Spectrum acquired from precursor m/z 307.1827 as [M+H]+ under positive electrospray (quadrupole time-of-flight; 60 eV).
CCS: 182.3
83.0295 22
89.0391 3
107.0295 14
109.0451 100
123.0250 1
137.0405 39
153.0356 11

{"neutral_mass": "306.1744", "formula": "C17H23FN2O2", "fragments": "137.0405 C8H6FO+; 109.0451 C7H6F+; 107.0295 C7H4F+", "diagnostic_ions": "109.0451 = fluorobenzyl", "smiles": "NC1CCCN(C(=O)c2ccc(F)c(COCC3CC3)c2)C1"}
